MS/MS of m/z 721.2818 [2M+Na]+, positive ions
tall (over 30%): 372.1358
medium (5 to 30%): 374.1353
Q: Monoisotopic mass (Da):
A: 349.1460
Q: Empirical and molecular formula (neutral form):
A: C17H23N3O3S
Q: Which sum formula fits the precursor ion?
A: C34H46N6NaO6S2+
Q: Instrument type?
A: Bruker timsTOF Pro 2
Q: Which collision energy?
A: 60 eV
Q: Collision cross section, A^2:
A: 263.5
